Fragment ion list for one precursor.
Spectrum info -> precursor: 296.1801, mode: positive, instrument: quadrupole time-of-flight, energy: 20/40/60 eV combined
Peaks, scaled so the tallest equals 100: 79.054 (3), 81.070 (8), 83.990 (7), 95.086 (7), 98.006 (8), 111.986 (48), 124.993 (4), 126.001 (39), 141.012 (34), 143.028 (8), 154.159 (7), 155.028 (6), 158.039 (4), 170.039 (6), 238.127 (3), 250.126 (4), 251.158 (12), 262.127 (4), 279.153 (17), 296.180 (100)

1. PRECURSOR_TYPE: [M+H]+
2. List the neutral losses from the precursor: H3N (ammonia) to 279.153, CH3NO (formamide (or NH3 + CO)) to 251.158
3. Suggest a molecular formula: C15H25N3OS
4. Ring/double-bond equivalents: 5
5. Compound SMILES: CC(C)CCC1CCCCN1C(=O)c1csc(CN)n1
